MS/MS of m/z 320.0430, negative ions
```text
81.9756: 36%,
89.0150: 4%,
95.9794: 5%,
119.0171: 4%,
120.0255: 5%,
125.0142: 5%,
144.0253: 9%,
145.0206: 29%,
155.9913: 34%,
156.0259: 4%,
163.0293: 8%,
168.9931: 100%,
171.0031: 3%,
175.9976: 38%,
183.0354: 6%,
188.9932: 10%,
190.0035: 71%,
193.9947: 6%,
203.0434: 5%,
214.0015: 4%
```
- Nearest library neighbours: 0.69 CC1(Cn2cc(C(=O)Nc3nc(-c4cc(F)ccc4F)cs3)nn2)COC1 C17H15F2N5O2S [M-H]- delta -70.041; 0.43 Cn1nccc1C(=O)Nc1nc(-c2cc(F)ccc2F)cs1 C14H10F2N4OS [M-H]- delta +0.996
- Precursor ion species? [M-H]-
- Mass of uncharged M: 321.0496
- Which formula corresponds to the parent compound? C13H9F2N5OS
- Identify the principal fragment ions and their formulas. 188.9932 C9H2FN2S-; 175.9976 C9H3FNS-; 155.9913 C9H2NS-; 81.9756 C3NS-
- Resolved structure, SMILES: Cn1nncc1C(=O)Nc1nc(-c2cc(F)ccc2F)cs1
- Which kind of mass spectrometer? Bruker timsTOF Pro 2
- CE: 60 eV
- CCS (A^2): 169.4
